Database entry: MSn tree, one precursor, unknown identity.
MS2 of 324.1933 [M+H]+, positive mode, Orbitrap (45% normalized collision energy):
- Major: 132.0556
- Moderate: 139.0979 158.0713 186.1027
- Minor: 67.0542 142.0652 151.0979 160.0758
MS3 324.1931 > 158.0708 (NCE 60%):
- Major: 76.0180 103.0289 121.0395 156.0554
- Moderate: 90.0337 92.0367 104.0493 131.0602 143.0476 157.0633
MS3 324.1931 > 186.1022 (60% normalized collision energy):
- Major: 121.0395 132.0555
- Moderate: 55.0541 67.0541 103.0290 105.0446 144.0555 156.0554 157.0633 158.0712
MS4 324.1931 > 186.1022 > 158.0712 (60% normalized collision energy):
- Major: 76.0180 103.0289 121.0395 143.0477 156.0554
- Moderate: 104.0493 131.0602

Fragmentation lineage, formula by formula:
C17H22N7+ -(C8H14N4)-> C9H8N3+
C17H22N7+ -(C6H10N4)-> C11H12N3+ -(C2H4)-> C9H8N3+
1. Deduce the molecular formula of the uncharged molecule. C17H21N7
2. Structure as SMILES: N#Cc1ccnc(N2CCC(Nc3cc(N(C)C)ncn3)CC2)c1
